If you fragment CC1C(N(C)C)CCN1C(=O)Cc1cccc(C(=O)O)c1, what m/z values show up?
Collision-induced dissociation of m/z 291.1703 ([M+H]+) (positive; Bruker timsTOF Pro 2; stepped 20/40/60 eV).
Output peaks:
tall: 84.081 [C5H10N+], 135.045 [C8H7O2+], 291.171 [C16H23N2O3+] | medium: 77.039 [C6H5+], 112.113 [C7H14N+], 246.113 [C14H16NO3+], 263.139 [C14H19N2O3+] | short: 107.050 [C7H7O+]
CCS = 163.1
